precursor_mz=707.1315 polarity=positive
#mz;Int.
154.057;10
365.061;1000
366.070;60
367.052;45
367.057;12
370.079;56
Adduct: [2M+Na]+
Formula: C14H18N2O4S2
Precursor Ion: C28H36N4NaO8S4+
Instrument: Bruker timsTOF Pro 2
Collision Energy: 40 eV
Ccs: 240.7
